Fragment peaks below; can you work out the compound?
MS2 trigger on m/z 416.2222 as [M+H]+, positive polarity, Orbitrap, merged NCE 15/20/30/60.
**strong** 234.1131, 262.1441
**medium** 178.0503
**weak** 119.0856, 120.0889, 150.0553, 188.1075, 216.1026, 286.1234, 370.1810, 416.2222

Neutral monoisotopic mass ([M+H]+): 416.2222 - 1.0073 = 415.2149 Da
Note: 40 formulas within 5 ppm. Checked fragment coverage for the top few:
C18H31FN5O3P +0.2 ppm, 99%
C27H29NO3 +0.4 ppm, 99%
C17H27F2N7O3 +1.4 ppm, 99%
Equal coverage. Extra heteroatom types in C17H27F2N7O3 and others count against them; C27H29NO3 stands (+0.4 ppm, RDBE 14).
Which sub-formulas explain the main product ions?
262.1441 C15H20NO3+, loss of C12H10
234.1131 C13H16NO3+, loss of C14H14
216.1026 C13H14NO2+, loss of C14H16O
178.0503 C9H8NO3+, loss of C18H22
150.0553 C8H8NO2+, loss of C19H22O
Structural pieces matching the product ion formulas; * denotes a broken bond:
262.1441 *C1C(C(=O)OCC)=C(C)NC2=C1C(=O)CC(C)(C)C2
234.1131 *OC(=O)C1=C(C)NC2=C(C(=O)CC(C)(C)C2)C1*
216.1026 *C(=O)C1=C(C)NC2=C(C(=O)CC(C)(C)C2)C1*
Compound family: Phenylquinolines
The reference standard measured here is ITD-1, C27H29NO3, CCOC(=O)C1=C(C)NC2=C(C(=O)CC(C)(C)C2)C1c1ccc(-c2ccccc2)cc1.
Caveat: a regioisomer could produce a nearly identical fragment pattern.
